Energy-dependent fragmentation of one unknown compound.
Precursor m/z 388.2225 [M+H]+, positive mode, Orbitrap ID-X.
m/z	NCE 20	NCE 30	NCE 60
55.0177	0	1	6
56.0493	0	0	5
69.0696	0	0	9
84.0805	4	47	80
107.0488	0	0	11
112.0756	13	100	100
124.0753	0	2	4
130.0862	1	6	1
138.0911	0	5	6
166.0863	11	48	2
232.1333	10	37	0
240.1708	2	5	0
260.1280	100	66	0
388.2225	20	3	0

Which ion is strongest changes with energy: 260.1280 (C15H18NO3+) at the low end, 112.0756 (C6H10NO+) at the high end.
Q: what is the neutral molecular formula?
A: C21H29N3O4
Q: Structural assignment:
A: CC1(C)C(=O)NCCN1C(=O)C1CCCN(C(=O)CCOc2ccccc2)C1
